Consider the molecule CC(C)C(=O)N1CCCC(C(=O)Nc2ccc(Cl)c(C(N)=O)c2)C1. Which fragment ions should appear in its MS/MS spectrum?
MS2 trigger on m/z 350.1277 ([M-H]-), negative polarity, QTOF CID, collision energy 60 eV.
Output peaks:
strong (>30%): 85.0661 112.0769 126.0113
medium (5-30%): 86.0616 87.0455 90.0334 169.0183 201.1027
weak (<5%): 96.0484 133.0144 201.1096 223.0256 237.0779
CCS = 190.0
